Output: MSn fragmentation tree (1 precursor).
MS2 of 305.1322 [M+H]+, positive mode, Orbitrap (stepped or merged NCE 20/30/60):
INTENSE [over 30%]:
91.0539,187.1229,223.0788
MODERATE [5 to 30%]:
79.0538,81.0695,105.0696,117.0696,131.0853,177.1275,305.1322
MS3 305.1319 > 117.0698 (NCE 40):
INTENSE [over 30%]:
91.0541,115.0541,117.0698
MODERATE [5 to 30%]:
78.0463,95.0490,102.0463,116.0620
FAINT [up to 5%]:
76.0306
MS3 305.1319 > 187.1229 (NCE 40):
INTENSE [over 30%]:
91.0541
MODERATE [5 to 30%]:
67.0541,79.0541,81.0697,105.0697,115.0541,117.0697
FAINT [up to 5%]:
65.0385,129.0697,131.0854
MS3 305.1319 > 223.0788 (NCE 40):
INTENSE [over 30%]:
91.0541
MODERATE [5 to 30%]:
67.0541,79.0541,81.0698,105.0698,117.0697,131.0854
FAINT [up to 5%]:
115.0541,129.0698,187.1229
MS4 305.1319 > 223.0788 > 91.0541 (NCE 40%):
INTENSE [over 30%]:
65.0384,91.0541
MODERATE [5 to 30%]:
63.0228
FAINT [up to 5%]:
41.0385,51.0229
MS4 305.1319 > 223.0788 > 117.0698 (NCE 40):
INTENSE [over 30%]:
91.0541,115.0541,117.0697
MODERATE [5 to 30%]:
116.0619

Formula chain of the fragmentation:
C16H21N2O2S+ -(C7H12N2O2S)-> C9H9+
C16H21N2O2S+ -(C4H6N2)-> C12H15O2S+ -(C5H8O2S)-> C7H7+
C16H21N2O2S+ -(C4H6N2)-> C12H15O2S+ -(C3H6O2S)-> C9H9+
{"formula": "C16H20N2O2S", "smiles": "C1CCCCC1c1ccc(S(=O)(=O)n2ccc(C)n2)cc1", "name": "1-[(4-cyclohexylphenyl)sulfonyl]-3-methylpyrazole"}
